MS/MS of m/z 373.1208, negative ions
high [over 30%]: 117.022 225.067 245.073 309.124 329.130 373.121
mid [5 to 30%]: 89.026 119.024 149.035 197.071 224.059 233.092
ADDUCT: [M-H]-
FORMULA: C19H19FN2O5
NEUTRAL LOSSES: CO2 (carbon dioxide) to 329.130
SMILES: O=C(O)c1ccc(C(=O)NCc2ccnc(OC3CCOCC3)c2)c(F)c1
INSTRUMENT: Bruker timsTOF Pro 2
COLLISION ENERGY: 20/40/60 eV combined
CCS: 231.0
